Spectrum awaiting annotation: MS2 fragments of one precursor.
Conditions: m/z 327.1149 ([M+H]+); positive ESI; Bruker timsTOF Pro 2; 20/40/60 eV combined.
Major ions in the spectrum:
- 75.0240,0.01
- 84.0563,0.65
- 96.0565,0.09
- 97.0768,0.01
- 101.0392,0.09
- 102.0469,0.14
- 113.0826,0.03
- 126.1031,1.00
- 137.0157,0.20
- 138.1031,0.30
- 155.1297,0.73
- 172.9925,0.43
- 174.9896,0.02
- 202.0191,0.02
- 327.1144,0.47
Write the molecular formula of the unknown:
C15H20Cl2N4
Assigned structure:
CCCn1c(C)nnc1CNC(C)c1ccc(Cl)cc1Cl
